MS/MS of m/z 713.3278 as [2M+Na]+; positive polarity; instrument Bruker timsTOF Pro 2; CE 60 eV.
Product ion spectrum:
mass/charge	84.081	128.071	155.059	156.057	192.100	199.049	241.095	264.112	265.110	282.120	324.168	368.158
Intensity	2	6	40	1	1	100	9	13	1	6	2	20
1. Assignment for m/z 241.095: C12H14N2NaO2+
2. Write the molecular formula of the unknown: C18H23N3O4
3. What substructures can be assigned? ester; carbamate; pyridine; piperidine; imidazole
4. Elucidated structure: N1(C(=O)OC(C)C)CCC(OC(=O)c2cn3c(C)cccc3n2)CC1
5. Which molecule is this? propan-2-yl 4-{5-methylimidazo[1,2-a]pyridine-2-carbonyloxy}piperidine-1-carboxylate
